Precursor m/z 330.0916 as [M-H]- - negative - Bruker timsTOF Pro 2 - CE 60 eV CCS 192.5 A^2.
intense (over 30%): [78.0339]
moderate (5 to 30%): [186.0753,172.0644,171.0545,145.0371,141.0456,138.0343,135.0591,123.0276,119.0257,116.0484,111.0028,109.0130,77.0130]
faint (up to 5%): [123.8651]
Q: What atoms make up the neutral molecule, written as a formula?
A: C16H17N3O3S
Q: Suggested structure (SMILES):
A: n1c(C)sc2c1CCCC2N(C)C(=O)c1cccc(C(=O)O)n1
